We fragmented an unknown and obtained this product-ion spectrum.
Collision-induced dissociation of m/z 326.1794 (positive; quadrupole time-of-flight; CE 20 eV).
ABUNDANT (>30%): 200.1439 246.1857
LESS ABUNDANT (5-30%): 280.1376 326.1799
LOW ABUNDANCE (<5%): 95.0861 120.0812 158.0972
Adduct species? [M+H]+. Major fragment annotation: 280.1376 C15H22NO2S+; 246.1857 C16H24NO+; 200.1439 C14H18N+. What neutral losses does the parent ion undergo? C2H6O (ethanol) to 280.1376. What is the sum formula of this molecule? C17H27NO3S. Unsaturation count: 5. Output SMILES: CCOC1CCC(CNc2ccccc2CS(C)(=O)=O)CC1.
